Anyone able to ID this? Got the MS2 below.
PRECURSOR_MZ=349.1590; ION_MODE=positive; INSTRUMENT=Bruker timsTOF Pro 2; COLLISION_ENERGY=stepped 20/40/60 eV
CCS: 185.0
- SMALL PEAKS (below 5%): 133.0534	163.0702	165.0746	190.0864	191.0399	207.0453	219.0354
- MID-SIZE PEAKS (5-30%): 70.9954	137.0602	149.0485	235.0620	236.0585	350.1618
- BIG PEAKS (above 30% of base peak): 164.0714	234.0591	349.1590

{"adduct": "[M+H]+", "formula": "C18H24N2O3S", "smiles": "COc1ccc(-c2nc(CN3CC(C)OCC3C)cs2)c(OC)c1"}
